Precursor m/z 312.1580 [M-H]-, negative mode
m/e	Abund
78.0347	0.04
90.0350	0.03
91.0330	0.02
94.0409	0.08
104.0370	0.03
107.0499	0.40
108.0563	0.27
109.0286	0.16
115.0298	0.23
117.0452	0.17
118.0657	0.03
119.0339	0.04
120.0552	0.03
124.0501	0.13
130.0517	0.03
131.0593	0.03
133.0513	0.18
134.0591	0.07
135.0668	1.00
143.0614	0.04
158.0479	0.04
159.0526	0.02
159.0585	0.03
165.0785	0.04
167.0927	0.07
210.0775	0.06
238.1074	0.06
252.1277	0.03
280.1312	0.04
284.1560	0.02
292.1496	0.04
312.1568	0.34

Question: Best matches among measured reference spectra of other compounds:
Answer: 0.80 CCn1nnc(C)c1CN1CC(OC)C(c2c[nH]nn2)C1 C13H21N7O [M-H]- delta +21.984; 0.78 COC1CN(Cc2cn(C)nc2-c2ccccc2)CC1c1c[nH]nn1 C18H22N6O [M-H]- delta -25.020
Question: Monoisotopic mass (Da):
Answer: 313.1651
Question: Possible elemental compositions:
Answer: C15H19N7O (+0.5 ppm), C20H21F2N (+3.4 ppm), C15H24FN3OS (+9.1 ppm); 26 CHNOPSFCl formulas within 10 ppm
Question: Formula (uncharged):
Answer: C15H19N7O
Question: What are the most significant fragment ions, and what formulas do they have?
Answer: 135.0668 C6H7N4-, 115.0298 C7H3N2-, 108.0563 C5H6N3-
Question: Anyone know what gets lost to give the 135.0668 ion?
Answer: C9H11N3O
Question: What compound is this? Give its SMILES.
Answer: COC1CN(Cc2ccc3c(c2)nnn3C)CC1c1c[nH]nn1
Question: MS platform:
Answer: Bruker timsTOF Pro 2
Question: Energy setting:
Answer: 40 eV
Question: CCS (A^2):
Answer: 181.7
